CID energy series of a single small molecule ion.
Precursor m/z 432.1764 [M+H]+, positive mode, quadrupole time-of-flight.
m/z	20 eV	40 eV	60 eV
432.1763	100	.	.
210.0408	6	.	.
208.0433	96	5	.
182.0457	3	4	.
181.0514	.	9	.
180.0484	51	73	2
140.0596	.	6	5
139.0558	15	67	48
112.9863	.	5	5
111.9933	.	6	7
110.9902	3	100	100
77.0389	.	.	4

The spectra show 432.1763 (C22H27FN3O3S+) as the strongest signal at low energy, with 110.9902 (C5H3OS+) taking its place at high energy.
Peak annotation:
139.0558 C8H8FO+; 110.9902 C5H3OS+
Formula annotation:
C22H26FN3O3S
What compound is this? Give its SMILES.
C(=O)(c1cccs1)N1CCCC1C(=O)N1CCN(Cc2ccc(OC)c(F)c2)CC1
